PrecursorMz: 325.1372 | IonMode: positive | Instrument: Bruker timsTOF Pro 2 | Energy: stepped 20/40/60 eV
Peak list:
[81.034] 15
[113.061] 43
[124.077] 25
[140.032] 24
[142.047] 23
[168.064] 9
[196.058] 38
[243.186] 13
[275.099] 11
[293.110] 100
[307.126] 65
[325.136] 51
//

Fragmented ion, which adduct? [M+H]+. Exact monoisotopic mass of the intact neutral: 324.1285. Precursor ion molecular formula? C16H19F2N2O3+. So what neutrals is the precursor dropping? H2O (water) to 307.126; CH4O (methanol) to 293.110. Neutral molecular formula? C16H18F2N2O3. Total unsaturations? 8. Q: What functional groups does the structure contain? amide, lactam, methoxy, benzene ring, aryl fluoride. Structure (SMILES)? COCC1(C(=O)NC2CCN(c3c(F)cccc3F)C2=O)CC1.
